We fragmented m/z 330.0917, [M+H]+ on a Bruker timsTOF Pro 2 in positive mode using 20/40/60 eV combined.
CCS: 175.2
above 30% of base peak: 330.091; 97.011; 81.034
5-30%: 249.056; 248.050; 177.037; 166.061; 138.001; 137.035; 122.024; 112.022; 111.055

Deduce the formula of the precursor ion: C16H16N3O3S+. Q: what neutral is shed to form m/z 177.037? C6H7N3O2. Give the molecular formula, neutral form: C16H15N3O3S. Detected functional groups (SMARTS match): amide, furan, thiophene. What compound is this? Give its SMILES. O=C(c1ccc(=O)n(C)n1)N(Cc1ccco1)Cc1cccs1. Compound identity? N-[(furan-2-yl)methyl]-1-methyl-6-oxo-N-[(thiophen-2-yl)methyl]-1,6-dihydropyridazine-3-carboxamide.
